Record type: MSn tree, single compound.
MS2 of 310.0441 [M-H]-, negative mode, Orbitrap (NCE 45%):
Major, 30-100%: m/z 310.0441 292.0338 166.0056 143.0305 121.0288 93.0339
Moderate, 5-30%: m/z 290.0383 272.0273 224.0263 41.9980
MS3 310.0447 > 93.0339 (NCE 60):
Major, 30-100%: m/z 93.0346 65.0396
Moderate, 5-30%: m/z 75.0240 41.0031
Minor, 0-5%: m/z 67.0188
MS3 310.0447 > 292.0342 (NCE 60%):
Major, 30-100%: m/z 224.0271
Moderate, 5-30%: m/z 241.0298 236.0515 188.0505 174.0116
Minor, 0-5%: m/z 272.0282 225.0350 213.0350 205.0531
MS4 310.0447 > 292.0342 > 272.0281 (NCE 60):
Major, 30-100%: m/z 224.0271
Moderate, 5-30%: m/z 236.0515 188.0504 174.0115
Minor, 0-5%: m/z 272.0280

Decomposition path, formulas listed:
C15H11ClF2NO2- -(C9H6ClF2NO)-> C6H5O-
C15H11ClF2NO2- -(H2O)-> C15H9ClF2NO- -(FH)-> C15H8ClFNO-
FORMULA: C15H12ClF2NO2
SMILES: Cc1ccc(Cl)cc1NC(=O)c1ccc(OC(F)F)cc1
